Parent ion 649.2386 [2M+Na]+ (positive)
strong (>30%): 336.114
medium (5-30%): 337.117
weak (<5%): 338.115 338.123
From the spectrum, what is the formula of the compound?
C14H17F2N3O3
Instrument:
Bruker timsTOF Pro 2
Collision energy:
40 eV
CCS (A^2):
239.9
